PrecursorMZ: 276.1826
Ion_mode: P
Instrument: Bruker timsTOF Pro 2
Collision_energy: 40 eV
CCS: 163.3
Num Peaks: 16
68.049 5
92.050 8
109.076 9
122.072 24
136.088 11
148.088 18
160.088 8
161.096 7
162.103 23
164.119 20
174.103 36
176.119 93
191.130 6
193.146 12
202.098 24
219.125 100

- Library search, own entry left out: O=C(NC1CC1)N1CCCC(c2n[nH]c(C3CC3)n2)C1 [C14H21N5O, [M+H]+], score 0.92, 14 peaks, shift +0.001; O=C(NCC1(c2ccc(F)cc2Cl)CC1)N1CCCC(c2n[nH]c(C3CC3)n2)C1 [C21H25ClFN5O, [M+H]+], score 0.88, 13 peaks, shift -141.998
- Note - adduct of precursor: [M+H]+
- Possible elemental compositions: C14H21N5O (+2.6 ppm), C12H26N3O2P (-3.4 ppm), C13H25NO5 (+7.5 ppm); 8 CHNOPSFCl formulas within 10 ppm
- Anyone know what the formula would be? C14H21N5O
- Compound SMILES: C=CCNC(=O)N1CCCC(c2n[nH]c(C3CC3)n2)C1
